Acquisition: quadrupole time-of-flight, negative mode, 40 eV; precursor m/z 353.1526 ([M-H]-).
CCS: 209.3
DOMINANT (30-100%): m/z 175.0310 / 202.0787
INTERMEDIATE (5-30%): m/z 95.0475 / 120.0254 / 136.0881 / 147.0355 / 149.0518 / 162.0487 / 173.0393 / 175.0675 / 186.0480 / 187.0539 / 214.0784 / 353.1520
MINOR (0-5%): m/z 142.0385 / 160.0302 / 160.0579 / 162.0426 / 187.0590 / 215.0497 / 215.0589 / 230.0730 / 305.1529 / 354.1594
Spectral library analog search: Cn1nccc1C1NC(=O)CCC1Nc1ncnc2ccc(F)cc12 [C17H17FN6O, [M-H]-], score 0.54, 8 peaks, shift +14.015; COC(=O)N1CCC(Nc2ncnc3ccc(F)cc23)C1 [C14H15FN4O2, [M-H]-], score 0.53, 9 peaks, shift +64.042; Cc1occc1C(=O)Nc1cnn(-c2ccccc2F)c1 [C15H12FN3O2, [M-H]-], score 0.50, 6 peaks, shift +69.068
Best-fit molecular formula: C18H19FN6O
Elemental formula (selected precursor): C18H18FN6O-
Identify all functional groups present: lactam, benzene ring, pyrazole, pyrimidine, aryl fluoride
Enter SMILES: Cc1cc(N2CCCC(Nc3ncnc4c(F)cccc34)C2=O)n(C)n1
Compound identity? 1-(1,3-dimethyl-1H-pyrazol-5-yl)-3-[(8-fluoroquinazolin-4-yl)amino]piperidin-2-one
